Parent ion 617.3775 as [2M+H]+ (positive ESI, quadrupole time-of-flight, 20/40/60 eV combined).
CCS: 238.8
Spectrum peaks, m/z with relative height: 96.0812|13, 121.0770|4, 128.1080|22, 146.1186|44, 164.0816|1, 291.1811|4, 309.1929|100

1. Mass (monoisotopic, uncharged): 308.1848
2. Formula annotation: C15H24N4O3
3. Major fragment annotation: 309.1929 C15H25N4O3+; 291.1811 C15H23N4O2+; 146.1186 C7H16NO2+; 128.1080 C7H14NO+; 121.0770 C7H9N2+; 96.0812 C6H10N+
4. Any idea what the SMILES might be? COCC1(O)CCN(C(=O)NC2CCc3cn[nH]c3C2)CC1
